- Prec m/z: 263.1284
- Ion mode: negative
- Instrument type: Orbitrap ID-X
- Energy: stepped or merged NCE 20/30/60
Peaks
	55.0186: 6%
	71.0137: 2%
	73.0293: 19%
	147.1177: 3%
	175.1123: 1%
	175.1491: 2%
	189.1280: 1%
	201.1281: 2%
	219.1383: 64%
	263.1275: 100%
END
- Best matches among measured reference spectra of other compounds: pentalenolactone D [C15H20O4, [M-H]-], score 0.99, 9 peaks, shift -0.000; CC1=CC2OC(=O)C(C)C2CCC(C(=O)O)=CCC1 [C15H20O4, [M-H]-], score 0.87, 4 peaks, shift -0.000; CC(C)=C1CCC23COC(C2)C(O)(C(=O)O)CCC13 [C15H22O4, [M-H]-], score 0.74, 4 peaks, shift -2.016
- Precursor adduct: [M-H]-
- What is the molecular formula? C15H20O4
- Determine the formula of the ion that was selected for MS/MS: C15H19O4-
- Key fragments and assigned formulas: 219.1383 C14H19O2-; 147.1177 C11H15-; 55.0186 C3H3O-
